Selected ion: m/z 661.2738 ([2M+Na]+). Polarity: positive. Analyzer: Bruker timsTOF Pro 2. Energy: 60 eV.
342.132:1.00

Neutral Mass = 319.1420
Formula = C17H21NO5
